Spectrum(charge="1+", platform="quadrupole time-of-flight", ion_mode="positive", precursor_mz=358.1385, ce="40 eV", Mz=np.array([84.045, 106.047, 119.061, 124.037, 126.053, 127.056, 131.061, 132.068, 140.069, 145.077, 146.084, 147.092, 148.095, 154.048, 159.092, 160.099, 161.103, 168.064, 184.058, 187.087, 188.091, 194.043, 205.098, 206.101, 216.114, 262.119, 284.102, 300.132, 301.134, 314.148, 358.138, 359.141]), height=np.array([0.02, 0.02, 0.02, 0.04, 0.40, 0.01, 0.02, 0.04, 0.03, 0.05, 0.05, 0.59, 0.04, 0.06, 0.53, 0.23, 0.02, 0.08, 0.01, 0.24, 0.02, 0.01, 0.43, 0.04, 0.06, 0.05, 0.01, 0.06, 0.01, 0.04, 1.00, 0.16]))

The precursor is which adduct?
[M+H]+
Formula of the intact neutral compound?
C16H18F3N3O3
Give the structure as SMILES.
CCc1nc2ccccc2n1CC(=O)N(CCC(F)(F)F)CC(=O)O
